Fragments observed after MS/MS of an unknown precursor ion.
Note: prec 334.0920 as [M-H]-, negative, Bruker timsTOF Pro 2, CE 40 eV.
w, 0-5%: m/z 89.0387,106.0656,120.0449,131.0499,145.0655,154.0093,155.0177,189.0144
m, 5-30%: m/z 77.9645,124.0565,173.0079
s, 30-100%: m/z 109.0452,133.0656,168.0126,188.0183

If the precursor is [M-H]-, then M = 334.0920 + 1.0073 = 335.0993 Da.
Only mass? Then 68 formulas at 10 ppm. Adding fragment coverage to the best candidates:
C17H18FNO3S +0.4 ppm, 100%
C11H19FN5O2PS +3.5 ppm, 100%
C10H15F2N7O2S +5.0 ppm, 100%
Fragment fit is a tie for C17H18FNO3S and C10H15F2N7O2S. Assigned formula C17H18FNO3S (+0.4 ppm, RDBE 9).
Annotated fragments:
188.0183 C7H7FNO2S-, loss of C10H10O
173.0079 C7H6FO2S-, loss of C10H11NO
168.0126 C7H6NO2S-, loss of C10H11FO
155.0177 C7H7O2S-, loss of C10H10FNO
133.0656 C9H9O-, loss of C8H8FNO2S
109.0452 C7H6F-, loss of C10H11NO3S
89.0387 C7H5-, loss of C10H12FNO3S
77.9645 NO2S-, loss of C17H17FO
Which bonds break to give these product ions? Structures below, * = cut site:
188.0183 *NS(=O)(=O)c1ccc(C)cc1F
173.0079 *S(=O)(=O)c1ccc(C)cc1F
168.0126 *NS(=O)(=O)c1ccc(C)cc1*
155.0177 *c1cc(C)ccc1S(*)(=O)=O
Result: N-[(3,4-dihydro-2H-1-benzopyran-4-yl)methyl]-2-fluoro-4-methylbenzene-1-sulfonamide | C17H18FNO3S | Cc1ccc(S(=O)(=O)NCC2CCOc3ccccc32)c(F)c1
